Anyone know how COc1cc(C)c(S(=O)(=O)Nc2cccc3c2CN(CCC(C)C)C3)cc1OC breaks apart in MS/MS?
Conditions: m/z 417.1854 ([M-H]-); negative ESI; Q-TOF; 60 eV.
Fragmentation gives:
+++ >30%	135.046 [C8H7O2-]	136.016	151.040	252.090	323.177
++ 5-30%	120.022	217.134	251.082
